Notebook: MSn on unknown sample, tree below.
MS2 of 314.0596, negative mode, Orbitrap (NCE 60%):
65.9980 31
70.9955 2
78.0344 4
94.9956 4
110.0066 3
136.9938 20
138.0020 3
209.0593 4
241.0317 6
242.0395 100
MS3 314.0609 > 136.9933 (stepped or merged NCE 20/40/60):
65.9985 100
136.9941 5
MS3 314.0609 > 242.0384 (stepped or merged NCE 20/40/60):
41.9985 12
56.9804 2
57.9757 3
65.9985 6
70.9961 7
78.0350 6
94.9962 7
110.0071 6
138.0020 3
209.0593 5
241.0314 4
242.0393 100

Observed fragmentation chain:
C15H12N3O3S- -(C3H4O2)-> C12H8N3OS-
{"adduct": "[M-H]-", "formula": "C15H13N3O3S", "smiles": "CCOC(=O)c1sc2nc(-c3ccncc3)[nH]c(=O)c2c1C"}
